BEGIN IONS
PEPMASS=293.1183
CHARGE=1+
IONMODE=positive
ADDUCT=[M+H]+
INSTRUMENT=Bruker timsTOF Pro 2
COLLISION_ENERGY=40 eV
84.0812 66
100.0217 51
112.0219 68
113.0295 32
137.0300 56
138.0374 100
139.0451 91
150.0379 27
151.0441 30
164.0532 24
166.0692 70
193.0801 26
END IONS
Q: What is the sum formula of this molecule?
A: C12H16N6OS
Q: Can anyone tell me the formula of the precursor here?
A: C12H17N6OS+
Q: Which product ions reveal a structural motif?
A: 84.0812 = tetrahydropyridinium (piperidine type)
Q: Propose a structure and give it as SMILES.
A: Cc1csc(C2CCCCN2C(=O)Cn2cnnn2)n1
